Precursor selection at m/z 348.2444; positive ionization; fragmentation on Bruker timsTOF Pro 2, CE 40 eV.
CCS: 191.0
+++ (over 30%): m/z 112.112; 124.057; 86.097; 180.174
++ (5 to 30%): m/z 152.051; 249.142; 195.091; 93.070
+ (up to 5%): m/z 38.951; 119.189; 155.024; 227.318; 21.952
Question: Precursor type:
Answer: [M+H]+
Question: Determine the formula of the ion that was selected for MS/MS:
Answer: C20H31FN3O+
Question: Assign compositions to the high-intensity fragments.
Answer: 124.057 C7H7FN+, 112.112 C7H14N+, 86.097 C5H12N+
Question: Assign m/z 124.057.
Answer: C7H7FN+
Question: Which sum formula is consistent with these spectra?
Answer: C20H30FN3O
Question: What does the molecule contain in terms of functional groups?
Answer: amide, tertiary amine, benzene ring, piperidine, aryl fluoride
Question: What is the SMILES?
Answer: CC1CCN(CC2CCCN(C(C(N)=O)c3ccc(F)cc3)C2)CC1
Question: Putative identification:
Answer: 2-(4-fluorophenyl)-2-{3-[(4-methylpiperidin-1-yl)methyl]piperidin-1-yl}acetamide
